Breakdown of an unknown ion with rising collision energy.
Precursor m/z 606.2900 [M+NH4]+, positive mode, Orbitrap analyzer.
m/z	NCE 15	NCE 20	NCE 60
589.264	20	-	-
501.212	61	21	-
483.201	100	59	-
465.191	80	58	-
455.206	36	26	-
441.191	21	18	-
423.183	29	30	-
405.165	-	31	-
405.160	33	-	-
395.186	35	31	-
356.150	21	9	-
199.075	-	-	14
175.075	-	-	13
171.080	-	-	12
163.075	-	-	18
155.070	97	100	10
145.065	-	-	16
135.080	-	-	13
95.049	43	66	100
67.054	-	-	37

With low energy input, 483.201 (C27H31O8+) is the prominent product ion; with high energy input, 95.049 (C6H7O+) is.
1. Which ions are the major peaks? 589.264 C31H41O11+; 501.212 C27H33O9+; 483.201 C27H31O8+; 465.191 C27H29O7+; 455.206 C26H31O7+; 441.191 C25H29O7+; 423.183 C25H27O6+; 395.186 C24H27O5+
2. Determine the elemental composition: C31H40O11
3. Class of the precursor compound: Prenol lipids / Triterpenoids
4. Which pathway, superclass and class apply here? Terpenoids > Triterpenoids > Limonoids
5. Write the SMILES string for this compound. COC(=O)C(O)C1C(C)(C)C(OC(=O)C(C)C)C2(O)C(=O)C1(C)C1CCC3(C)C(c4ccoc4)OC(=O)CC3C13OC23
